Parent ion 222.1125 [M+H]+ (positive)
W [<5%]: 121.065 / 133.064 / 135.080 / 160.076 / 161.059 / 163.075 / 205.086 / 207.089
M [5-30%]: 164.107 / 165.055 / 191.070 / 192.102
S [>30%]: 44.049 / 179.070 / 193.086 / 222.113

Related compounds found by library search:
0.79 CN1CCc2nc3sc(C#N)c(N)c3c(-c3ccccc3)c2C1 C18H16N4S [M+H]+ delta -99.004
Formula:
C12H15NO3
Class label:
Organoheterocyclic compounds > Tetrahydroisoquinolines
Connectivity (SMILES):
C1c2c(cc3c(c2OC)OCO3)CCN1C
Exam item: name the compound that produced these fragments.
Hydrocotarnine
Where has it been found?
Corydalis ophiocarpa, Corydalis ochotensis, Corydalis heterocarpa
Which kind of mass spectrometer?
Orbitrap ID-X
CE:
NCE 30%
